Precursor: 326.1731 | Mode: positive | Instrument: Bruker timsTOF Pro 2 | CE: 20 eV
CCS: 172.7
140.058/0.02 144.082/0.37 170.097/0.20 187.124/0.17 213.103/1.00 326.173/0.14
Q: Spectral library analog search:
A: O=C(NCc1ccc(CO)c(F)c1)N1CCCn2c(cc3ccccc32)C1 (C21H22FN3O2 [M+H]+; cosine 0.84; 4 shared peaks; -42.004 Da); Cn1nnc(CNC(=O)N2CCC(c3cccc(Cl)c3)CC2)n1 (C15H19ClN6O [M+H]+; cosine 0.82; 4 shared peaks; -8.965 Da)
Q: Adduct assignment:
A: [M+H]+
Q: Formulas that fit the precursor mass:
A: C13H28FN3OS2 (+0.1 ppm), C16H19N7O (+2.2 ppm), C12H24FN3O6 (+2.8 ppm); 33 CHNOPSFCl formulas within 10 ppm
Q: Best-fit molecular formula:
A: C16H19N7O
Q: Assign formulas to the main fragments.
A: 213.103 C13H13N2O+; 187.124 C12H15N2+; 170.097 C12H12N+; 144.082 C10H10N+
Q: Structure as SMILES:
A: C1CCN(C(=O)NCc2nnn(C)n2)Cc2cc3ccccc3n21
